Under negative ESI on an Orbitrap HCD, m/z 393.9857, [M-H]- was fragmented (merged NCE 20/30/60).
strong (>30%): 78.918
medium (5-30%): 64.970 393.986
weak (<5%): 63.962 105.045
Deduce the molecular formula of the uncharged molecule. C15H14BrN3O3S
What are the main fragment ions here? 64.970 HO2S-
Structure, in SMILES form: Cn1nccc1-c1ccc(CNS(=O)(=O)c2ccccc2Br)o1
